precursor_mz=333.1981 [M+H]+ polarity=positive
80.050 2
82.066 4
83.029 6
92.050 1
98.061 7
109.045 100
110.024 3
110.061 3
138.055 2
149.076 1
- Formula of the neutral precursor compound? C19H25FN2O2
- Fragment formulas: 109.045 C7H6F+, 98.061 C5H8NO+, 82.066 C5H8N+
- Write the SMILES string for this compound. C(C)(CCc1cccc(F)c1)NC(=O)C1(C(=O)NC2CC2)CCC1
- Instrument: Bruker timsTOF Pro 2
- Energy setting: 60 eV
- Collision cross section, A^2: 173.0
